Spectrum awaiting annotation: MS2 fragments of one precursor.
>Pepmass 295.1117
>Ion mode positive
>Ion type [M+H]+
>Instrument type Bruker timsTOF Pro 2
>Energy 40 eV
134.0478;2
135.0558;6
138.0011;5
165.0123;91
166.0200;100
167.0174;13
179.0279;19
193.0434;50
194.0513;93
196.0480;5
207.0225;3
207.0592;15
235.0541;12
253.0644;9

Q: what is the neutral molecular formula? C14H18N2O3S. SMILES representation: CCOc1ccc2nc(SCC(=O)OC(C)C)[nH]c2c1. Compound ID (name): propan-2-yl 2-[(6-ethoxy-1H-1,3-benzodiazol-2-yl)sulfanyl]acetate.
